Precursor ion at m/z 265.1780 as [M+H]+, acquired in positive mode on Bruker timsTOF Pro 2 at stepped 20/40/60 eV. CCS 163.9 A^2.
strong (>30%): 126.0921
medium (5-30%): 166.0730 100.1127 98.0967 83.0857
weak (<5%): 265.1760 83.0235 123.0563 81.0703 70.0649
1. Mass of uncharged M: 264.1699
2. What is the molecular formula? C12H20N6O
3. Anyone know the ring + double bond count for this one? 6
4. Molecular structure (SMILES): CCC1CCCN1C(=O)NCc1nnnn1C1CC1
